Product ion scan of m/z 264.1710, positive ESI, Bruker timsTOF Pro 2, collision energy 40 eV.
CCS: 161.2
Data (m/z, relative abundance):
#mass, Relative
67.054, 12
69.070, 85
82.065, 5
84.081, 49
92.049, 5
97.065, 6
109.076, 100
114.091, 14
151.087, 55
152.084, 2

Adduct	[M+H]+
Formula	C14H21N3O2
Smiles	Cc1nc(C2(NC(=O)C3CCCC3)CCCC2)no1
Name	N-[1-(5-methyl-1,2,4-oxadiazol-3-yl)cyclopentyl]cyclopentanecarboxamide
